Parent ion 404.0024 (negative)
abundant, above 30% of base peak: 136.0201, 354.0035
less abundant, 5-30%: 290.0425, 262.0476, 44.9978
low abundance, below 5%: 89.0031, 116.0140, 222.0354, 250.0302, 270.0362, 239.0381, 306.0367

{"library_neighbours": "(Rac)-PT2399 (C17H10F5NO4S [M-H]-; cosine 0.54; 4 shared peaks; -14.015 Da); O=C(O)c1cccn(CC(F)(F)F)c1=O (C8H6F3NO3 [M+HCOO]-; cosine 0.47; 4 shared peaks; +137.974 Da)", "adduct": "[M-H]-", "candidate_formulas": "C16H8F5NO4S (+0.6 ppm), C8H19Cl2FN3O6PS (+0.9 ppm), C14H13FNO8PS (+3.3 ppm), C9H5F6N7O3S (+4.4 ppm); 111 CHNOPSFCl formulas within 5 ppm", "formula": "C16H8F5NO4S", "precursor_ion": "C16H7F5NO4S-", "fragments": "290.0425 C15H7F3NO2-, 262.0476 C14H7F3NO-, 136.0201 C7H3FNO-", "smiles": "N#Cc1cc(F)cc(Oc2ccc3c(c2C(F)F)C(O)C(F)(F)S3(=O)=O)c1", "name": "HIF-2alpha-IN-1", "instrument": "Orbitrap ID-X, MSn scans merged into one pseudo-MS2", "collision_energy": "stepped or merged NCE 15/20/40/60"}
